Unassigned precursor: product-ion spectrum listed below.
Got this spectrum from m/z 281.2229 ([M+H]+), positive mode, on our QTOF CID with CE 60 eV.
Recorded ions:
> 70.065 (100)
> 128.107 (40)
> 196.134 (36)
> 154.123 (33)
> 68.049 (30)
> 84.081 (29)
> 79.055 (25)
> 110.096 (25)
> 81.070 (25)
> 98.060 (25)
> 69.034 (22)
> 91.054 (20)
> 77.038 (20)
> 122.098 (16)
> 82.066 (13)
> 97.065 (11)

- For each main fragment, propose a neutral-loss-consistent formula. 196.134 C11H18NO2+; 154.123 C9H16NO+; 128.107 C7H14NO+; 110.096 C7H12N+; 84.081 C5H10N+; 79.055 C6H7+; 70.065 C4H8N+; 68.049 C4H6N+
- Which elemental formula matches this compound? C16H28N2O2
- Structural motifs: amide, tertiary amine, pyrrolidine
- Proposed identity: 7-[1-(2-methylpropyl)pyrrolidine-3-carbonyl]-2-oxa-7-azaspiro[4.4]nonane
- What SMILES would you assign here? C1CN(C(=O)C2CCN(CC(C)C)C2)CC12CCOC2
